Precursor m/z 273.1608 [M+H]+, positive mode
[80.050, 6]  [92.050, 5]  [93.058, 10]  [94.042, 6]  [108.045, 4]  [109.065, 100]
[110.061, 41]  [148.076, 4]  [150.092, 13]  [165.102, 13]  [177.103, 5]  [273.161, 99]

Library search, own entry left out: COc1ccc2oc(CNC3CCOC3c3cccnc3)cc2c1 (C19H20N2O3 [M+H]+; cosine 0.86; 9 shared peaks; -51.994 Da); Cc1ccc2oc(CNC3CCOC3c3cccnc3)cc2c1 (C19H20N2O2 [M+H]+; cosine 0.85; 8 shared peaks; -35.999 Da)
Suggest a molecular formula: C16H20N2O2
Peak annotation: 165.102 C9H13N2O+, 150.092 C9H12NO+, 110.061 C6H8NO+, 109.065 C7H9O+, 93.058 C6H7N+
Hydrogen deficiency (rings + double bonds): 8
Report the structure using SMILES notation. CCc1ccc(CNC2CCOC2c2cccnc2)o1
Which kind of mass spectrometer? Bruker timsTOF Pro 2
Which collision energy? stepped 20/40/60 eV
